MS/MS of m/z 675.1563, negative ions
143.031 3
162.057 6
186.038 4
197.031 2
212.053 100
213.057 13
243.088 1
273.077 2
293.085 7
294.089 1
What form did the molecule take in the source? [2M-H]-. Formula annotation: C14H12F2N4O4. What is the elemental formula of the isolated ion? C28H23F4N8O8-. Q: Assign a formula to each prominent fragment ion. 212.053 C10H8F2NO2-; 186.038 C8H6F2NO2-; 143.031 C7H5F2O-. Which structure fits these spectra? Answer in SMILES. O=C(O)C1Cn2cnnc2CN1C(=O)c1cccc(OC(F)F)c1. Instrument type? Bruker timsTOF Pro 2. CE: 60 eV. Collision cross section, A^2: 237.3.
